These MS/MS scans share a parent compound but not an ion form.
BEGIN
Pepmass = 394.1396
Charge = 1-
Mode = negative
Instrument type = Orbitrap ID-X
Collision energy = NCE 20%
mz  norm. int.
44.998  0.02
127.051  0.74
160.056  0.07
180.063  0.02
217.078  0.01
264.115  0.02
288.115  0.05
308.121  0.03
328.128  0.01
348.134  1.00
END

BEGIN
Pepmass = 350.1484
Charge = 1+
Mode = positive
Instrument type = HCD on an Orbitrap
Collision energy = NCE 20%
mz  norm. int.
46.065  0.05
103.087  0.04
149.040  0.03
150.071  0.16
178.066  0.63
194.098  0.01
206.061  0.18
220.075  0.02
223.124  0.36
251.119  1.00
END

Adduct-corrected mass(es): 349.1414 from 394.1396 as [M+HCOO]-; 349.1411 from 350.1484 as [M+H]+.
Question: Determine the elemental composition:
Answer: C15H19F4N3O2
Question: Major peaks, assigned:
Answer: from the [M+H]+ precursor, 251.119 C13H16FN2O2+; 223.124 C12H16FN2O+; 206.061 C11H9FNO2+; 178.066 C10H9FNO+; 150.071 C9H9FN+
Question: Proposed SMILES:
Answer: CCNC(=O)CNC(=O)C(NCC(F)(F)F)c1ccc(F)cc1C
